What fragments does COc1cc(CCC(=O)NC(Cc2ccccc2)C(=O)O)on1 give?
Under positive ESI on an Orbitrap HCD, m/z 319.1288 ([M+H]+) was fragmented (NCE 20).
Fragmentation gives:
weak [below 5%]: 126.055 [C6H8NO2+] 319.129 [C16H19N2O5+]. medium [5-30%]: 154.050 [C7H8NO3+]. strong [above 30% of base peak]: 120.081 [C8H10N+] 166.086 [C9H12NO2+] 273.123 [C15H17N2O3+].
